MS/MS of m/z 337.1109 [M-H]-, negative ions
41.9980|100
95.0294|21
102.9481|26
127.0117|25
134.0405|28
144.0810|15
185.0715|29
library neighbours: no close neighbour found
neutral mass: 338.1179
candidate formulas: C18H15FN4O2 (+0.8 ppm), C10H16F6N4O2 (+1.3 ppm), C17H22O5S (-1.8 ppm), C10H22N6O3S2 (-3.9 ppm); 35 CHNOPSFCl formulas within 5 ppm
formula: C18H15FN4O2
diagnostic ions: 41.9980 = cyanate
smiles: Cc1ccc(N2C(=O)C3N=NN(c4ccc(F)cc4)C3C2=O)cc1C
name: 5-(3,4-DIMETHYLPHENYL)-1-(4-FLUOROPHENYL)-1H,3AH,4H,5H,6H,6AH-PYRROLO[3,4-D][1,2,3]TRIAZOLE-4,6-DIONE
instrument: Orbitrap ID-X
collision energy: 60% (normalized)
